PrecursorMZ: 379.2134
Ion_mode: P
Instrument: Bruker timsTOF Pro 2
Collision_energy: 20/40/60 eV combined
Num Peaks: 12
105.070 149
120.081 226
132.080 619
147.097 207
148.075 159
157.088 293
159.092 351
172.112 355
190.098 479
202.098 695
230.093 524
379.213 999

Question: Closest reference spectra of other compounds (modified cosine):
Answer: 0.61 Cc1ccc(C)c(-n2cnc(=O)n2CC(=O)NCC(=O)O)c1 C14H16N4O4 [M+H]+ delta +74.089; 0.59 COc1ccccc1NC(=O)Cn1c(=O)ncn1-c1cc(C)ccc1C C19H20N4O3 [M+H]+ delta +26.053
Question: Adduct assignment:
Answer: [M+H]+
Question: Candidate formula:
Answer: C22H26N4O2
Question: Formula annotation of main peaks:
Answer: 230.093 C12H12N3O2+, 202.098 C11H12N3O+, 132.080 C9H10N+
Question: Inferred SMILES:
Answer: Cc1ccc(C)c(-n2cnc(=O)n2CC(=O)Nc2c(C)cccc2C(C)C)c1
